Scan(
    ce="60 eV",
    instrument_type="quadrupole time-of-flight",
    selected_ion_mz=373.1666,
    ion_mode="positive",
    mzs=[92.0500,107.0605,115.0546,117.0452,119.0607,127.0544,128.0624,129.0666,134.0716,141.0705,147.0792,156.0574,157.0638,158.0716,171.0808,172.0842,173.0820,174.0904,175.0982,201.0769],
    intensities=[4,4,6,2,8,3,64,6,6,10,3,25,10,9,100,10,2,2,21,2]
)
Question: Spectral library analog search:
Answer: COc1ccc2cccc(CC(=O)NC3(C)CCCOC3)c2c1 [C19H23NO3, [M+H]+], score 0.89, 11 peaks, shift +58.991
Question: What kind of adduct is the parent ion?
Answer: [M+H]+
Question: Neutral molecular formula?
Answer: C22H20N4O2
Question: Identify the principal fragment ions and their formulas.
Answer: 171.0808 C12H11O+; 156.0574 C9H6N3+; 128.0624 C10H8+
Question: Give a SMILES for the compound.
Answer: COc1ccc2cccc(CC(=O)Nc3cccc(-c4n[nH]c(C)n4)c3)c2c1
